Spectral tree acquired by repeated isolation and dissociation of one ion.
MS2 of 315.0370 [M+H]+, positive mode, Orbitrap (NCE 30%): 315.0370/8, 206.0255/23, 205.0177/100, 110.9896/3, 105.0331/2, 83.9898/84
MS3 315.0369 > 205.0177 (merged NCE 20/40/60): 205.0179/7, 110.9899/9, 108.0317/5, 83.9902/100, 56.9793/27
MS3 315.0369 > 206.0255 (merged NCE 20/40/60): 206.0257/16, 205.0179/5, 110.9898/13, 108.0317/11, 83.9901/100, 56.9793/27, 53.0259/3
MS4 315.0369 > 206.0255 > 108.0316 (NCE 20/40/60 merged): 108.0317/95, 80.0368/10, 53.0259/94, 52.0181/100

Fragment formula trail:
C14H11N4OS2+ -(C6H6S)-> C8H5N4OS+
C14H11N4OS2+ -(C6H5S)-> C8H6N4OS+
Q: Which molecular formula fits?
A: C14H10N4OS2
Q: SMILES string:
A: c1ccc(SCc2nnc3sc(-c4ccco4)nn23)cc1
